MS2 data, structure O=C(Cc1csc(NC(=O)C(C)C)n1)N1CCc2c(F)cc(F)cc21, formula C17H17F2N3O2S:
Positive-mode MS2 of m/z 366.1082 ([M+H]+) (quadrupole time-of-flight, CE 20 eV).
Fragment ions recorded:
mz,intensity,formula
366.110,100,C17H18F2N3O2S+
296.067,53,C13H12F2N3OS+
183.059,49,
211.055,9,
113.017,5,C4H5N2S+
141.012,3,
Ion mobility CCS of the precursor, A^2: 189.1
